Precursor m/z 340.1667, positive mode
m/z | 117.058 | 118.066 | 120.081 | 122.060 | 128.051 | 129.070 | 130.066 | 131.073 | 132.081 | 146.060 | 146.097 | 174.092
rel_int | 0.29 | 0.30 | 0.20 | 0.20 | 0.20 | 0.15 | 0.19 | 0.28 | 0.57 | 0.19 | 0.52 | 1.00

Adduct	[M+H]+
Neutral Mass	339.1583
Formula	C19H21N3O3
Fragments	174.092 C11H12NO+; 146.097 C10H12N+; 132.081 C9H10N+; 131.073 C9H9N+; 122.060 C7H8NO+; 120.081 C8H10N+; 118.066 C8H8N+; 117.058 C8H7N+
Smiles	COc1cccc(CC(=O)NC(C)c2ccc3c(c2)CCC(=O)N3)n1
Name	2-(6-methoxypyridin-2-yl)-N-[1-(2-oxo-1,2,3,4-tetrahydroquinolin-6-yl)ethyl]acetamide
Instrument	Bruker timsTOF Pro 2
Collision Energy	60 eV
